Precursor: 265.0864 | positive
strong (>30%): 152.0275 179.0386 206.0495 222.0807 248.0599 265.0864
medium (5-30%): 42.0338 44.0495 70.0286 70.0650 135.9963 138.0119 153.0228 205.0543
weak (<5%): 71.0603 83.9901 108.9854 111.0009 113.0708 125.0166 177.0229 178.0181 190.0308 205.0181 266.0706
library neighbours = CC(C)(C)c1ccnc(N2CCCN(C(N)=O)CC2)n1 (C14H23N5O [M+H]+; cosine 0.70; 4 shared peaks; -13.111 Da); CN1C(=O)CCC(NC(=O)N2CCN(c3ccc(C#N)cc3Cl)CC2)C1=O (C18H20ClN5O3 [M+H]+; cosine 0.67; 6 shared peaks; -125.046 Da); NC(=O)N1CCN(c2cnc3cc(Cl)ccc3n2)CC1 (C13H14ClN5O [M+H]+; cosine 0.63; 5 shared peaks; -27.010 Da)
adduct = [M+H]+
neutral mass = 264.0793
formula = C10H12N6OS
smiles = C1CN(C(N)=O)CCN1c1ncnc2scnc12
instrument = Orbitrap ID-X
collision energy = NCE 20/30/60 merged
